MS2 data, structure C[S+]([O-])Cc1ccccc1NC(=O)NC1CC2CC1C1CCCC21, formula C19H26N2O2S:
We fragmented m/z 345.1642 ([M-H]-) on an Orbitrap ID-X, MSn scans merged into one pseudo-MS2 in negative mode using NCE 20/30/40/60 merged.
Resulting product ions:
168.0483 (100)
92.0507 (58)
122.0608 (25)
120.0456 (23)
107.0377 (22)
106.0662 (18)
48.9750 (16)
62.9909 (15)
